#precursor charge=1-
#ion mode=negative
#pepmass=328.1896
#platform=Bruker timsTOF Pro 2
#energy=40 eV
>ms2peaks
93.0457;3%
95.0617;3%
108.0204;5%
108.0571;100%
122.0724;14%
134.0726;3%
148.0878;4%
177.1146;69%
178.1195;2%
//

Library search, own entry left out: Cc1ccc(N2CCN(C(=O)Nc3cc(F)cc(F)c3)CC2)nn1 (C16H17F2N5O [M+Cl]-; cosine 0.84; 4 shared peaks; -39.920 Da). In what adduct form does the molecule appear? [M-H]-. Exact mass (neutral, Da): 329.1964. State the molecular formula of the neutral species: C16H23N7O. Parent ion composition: C16H22N7O-. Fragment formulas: 177.1146 C9H13N4-; 148.0878 C8H10N3-; 122.0724 C6H8N3-; 108.0571 C5H6N3-; 108.0204 C4H2N3O-. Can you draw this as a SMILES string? Cc1nccc(N2CCN(C(=O)Nc3cnn(C(C)C)c3)CC2)n1. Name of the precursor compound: 4-(2-methylpyrimidin-4-yl)-N-[1-(propan-2-yl)-1H-pyrazol-4-yl]piperazine-1-carboxamide.
